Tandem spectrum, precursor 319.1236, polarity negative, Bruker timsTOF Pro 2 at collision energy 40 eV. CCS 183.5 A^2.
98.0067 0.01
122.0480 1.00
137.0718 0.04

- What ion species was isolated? [M-H]-
- Formulas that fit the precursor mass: C15H26ClO3P (+0.2 ppm), C15H20N4O2S (+0.6 ppm), C13H22FN2O4P (+2.4 ppm), C10H20F4N4OS (+4.6 ppm), C9H20ClF3N6O (-9.5 ppm); 48 CHNOPSFCl formulas within 10 ppm
- Formula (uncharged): C15H20N4O2S
- Assign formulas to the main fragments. 137.0718 C7H9N2O-; 122.0480 C6H6N2O-
- Neutral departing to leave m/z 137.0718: C8H10N2OS
- Present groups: methoxy; urea; pyridine; thiazole
- Best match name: 1-(6-methoxy-2-methylpyridin-3-yl)-3-[2-(4-methyl-1,3-thiazol-2-yl)propan-2-yl]urea
- Assigned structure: COc1ccc(NC(=O)NC(C)(C)c2nc(C)cs2)c(C)n1
